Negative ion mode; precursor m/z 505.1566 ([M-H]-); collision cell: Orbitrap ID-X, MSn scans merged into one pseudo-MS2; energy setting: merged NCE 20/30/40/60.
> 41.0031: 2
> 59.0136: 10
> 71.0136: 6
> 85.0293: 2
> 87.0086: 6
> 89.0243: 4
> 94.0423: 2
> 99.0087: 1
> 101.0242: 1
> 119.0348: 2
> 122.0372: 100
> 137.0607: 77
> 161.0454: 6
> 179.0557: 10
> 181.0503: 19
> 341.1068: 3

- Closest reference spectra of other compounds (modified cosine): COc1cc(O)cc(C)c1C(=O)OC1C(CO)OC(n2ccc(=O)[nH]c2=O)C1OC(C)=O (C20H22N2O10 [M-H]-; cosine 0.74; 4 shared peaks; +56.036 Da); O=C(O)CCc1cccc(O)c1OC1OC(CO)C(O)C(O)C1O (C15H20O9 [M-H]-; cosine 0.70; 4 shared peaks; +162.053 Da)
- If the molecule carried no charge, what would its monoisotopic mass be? 506.1636
- Identify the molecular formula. C21H30O14
- If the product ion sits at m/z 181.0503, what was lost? C12H20O10
- Compound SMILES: COc1cc(O)cc(C)c1C(=O)OC1C(CO)OC(OC2C(O)C(O)C(O)C(O)C2O)C(O)C1O
